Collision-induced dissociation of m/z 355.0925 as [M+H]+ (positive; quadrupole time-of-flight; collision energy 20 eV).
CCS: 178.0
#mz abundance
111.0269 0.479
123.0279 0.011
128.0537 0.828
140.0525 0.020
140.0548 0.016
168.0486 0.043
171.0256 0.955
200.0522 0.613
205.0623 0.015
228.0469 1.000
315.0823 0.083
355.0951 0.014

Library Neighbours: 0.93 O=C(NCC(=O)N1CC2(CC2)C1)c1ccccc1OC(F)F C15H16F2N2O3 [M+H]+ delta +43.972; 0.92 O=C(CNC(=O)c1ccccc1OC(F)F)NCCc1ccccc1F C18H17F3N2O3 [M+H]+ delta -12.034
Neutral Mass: 354.0850
Candidate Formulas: C16H16F2N2O3S (+0.7 ppm), C11H11F5N6O2 (-3.2 ppm), C13H23ClN2O3S2 (+3.8 ppm), C12H16F2N2O8 (-6.3 ppm), C8H17F3N4O6S (+8.8 ppm); 124 CHNOPSFCl formulas within 10 ppm
Formula: C16H16F2N2O3S
Precursor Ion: C16H17F2N2O3S+
Fragments: 315.0823 C16H15N2O3S+; 228.0469 C10H8F2NO3+; 200.0522 C9H8F2NO2+; 171.0256 C8H5F2O2+
Smiles: O=C(CNC(=O)c1ccccc1OC(F)F)NCCc1cccs1
